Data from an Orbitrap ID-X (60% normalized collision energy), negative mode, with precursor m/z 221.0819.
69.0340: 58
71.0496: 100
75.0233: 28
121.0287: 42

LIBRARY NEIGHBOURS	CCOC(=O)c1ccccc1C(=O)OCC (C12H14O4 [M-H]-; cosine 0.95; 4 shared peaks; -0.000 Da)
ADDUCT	[M-H]-
CANDIDATE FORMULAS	C12H14O4 (-0.1 ppm), C10H16F2OS (+0.8 ppm), C7H15ClN4O2 (+3.7 ppm), C6H15N4O3P (+4.5 ppm)
FORMULA	C12H14O4
CLASS	Benzene and substituted derivatives
SMILES	CCCCOC(=O)c1ccccc1C(=O)O
NAME	Monobutyl phthalate
MAIN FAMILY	Formicidae
